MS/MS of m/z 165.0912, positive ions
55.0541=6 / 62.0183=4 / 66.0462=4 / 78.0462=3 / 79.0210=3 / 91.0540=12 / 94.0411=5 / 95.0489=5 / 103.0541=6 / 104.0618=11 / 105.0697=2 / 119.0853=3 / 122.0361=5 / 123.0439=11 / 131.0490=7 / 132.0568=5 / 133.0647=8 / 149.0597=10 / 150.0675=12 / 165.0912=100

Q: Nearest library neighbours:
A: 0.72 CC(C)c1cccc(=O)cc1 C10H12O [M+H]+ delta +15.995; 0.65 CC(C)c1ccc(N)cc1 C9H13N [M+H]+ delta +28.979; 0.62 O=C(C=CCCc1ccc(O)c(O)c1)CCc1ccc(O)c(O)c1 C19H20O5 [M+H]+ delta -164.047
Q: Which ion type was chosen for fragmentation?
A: [M+H]+
Q: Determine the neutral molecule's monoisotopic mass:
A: 164.0837
Q: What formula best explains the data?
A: C10H12O2
Q: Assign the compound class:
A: Hydrocarbon derivatives > Tropones > Tropolones
Q: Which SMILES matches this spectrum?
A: CC(C)c1cccc(O)c(=O)c1
Q: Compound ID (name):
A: hinokitiol
Q: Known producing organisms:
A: Thujopsis dolabrata, Thuja plicata, Chamaecyparis obtusa, Hesperocyparis sargentii, among others
Q: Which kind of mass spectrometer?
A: Orbitrap ID-X
Q: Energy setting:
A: stepped or merged NCE 20/45/60
